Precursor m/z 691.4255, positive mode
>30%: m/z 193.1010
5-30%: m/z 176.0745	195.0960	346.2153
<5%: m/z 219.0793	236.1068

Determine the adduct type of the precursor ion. [2M+H]+. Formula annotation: C16H31N3O3S. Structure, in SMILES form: CC1CN(S(C)(=O)=O)CCC1NC(=O)NC1CCCCCCC1. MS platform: Bruker timsTOF Pro 2. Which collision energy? 40 eV. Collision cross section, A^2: 266.7.
